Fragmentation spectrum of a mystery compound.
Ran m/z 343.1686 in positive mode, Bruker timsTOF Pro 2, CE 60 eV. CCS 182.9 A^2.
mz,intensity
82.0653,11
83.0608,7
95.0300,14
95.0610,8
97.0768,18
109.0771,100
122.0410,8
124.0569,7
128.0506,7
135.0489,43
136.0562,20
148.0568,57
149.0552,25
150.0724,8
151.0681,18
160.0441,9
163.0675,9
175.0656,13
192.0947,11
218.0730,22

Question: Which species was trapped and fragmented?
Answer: [M+H]+
Question: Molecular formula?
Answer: C17H19FN6O
Question: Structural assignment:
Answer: Cc1cc(NC(=O)NCCc2ccnn2C)nn1-c1cccc(F)c1
